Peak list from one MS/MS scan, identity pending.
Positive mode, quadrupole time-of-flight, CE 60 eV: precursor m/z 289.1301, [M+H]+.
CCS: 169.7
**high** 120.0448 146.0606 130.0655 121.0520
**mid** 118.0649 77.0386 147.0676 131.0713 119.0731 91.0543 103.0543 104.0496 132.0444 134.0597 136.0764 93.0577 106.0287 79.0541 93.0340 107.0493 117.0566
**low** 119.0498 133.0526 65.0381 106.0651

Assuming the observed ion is [M+H]+, M is 289.1301 - 1.0073 = 288.1228 Da.
Formula: C14H16N4O3, +2.0 ppm, RDBE 9 (one of 29 candidates at 10 ppm).
Main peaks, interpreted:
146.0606 C9H8NO+, loss of C5H9N3O2
130.0655 C9H8N+, loss of C5H9N3O3
120.0448 C7H6NO+, loss of C7H11N3O2
118.0649 C8H8N+, loss of C6H9N3O3
77.0386 C6H5+, loss of C8H12N4O3; phenyl
Give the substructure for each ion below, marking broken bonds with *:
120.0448 *N(*)c1ccccc1OC
77.0386 *c1ccccc1*
The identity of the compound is COc1ccccc1N1CCC(n2cc(CO)nn2)C1=O, formula C14H16N4O3.
